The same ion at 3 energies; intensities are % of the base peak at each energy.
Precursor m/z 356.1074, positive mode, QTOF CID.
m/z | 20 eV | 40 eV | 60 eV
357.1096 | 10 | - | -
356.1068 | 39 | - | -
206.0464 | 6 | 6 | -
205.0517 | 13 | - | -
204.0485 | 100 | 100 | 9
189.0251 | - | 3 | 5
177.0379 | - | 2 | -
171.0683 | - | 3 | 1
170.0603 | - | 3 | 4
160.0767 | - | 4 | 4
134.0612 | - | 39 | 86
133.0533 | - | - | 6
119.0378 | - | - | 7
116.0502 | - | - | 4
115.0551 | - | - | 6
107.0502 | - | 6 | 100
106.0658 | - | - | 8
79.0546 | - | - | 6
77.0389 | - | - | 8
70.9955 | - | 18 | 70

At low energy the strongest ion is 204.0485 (C11H10NOS+), but at high energy 107.0502 (C7H7O+) outgrows it.
ADDUCT	[M+H]+
FRAGMENTS	204.0485 C11H10NOS+, 107.0502 C7H7O+
FORMULA	C18H17N3O3S
SMILES	CNC(=O)c1ccc(=O)n(Cc2csc(-c3ccccc3OC)n2)c1
